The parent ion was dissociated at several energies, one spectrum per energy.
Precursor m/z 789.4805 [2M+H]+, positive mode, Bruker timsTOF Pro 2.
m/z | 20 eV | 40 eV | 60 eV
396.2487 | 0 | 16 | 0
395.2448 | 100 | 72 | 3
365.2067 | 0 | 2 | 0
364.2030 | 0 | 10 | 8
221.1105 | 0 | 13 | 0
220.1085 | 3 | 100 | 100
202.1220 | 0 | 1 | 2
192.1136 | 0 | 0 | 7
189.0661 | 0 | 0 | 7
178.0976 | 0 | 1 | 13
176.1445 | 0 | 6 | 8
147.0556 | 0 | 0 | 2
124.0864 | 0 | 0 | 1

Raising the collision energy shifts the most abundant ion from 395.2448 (C23H31N4O2+) to 220.1085 (C11H14N3O2+).
Interpreted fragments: 395.2448 C23H31N4O2+, 364.2030 C22H26N3O2+, 220.1085 C11H14N3O2+, 178.0976 C9H12N3O+. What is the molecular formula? C23H30N4O2. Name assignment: 5-(4-benzylpiperidine-1-carbonyl)-1-methyl-6-(1-methyl-1H-pyrazol-4-yl)piperidin-2-one. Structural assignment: CN1C(=O)CCC(C(=O)N2CCC(Cc3ccccc3)CC2)C1c1cnn(C)c1.
